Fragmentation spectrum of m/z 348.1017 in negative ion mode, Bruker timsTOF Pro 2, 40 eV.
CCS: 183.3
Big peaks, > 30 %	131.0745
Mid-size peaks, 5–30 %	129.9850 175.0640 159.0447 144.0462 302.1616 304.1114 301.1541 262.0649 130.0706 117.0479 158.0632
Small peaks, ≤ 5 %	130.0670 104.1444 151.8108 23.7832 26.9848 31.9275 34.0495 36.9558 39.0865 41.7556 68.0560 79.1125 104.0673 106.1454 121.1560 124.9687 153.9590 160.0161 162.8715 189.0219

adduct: [M-H]-
formula: C16H19N3O4S
smiles: CC(C)n1cnc(S(=O)(=O)N2CCCc3cc(C(=O)O)ccc32)c1
